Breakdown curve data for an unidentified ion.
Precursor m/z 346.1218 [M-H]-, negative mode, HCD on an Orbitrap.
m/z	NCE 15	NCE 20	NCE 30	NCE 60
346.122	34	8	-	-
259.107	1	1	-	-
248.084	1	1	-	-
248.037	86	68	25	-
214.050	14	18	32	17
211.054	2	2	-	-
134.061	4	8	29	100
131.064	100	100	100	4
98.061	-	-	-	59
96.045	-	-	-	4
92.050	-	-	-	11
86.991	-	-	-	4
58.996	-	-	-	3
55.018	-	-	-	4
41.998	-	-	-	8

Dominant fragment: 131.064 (C5H11N2S-) at low energy, 134.061 (C8H8NO-) at high energy.
{"fragments": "248.037 C12H10NO3S-; 214.050 C12H8NO3-; 134.061 C8H8NO-; 131.064 C5H11N2S-; 98.061 C5H8NO-; 92.050 C6H6N-", "formula": "C17H21N3O3S", "smiles": "C(C)(=O)c1ccc(NC(=O)CC2SC(=NCC)N(CC)C2=O)cc1"}
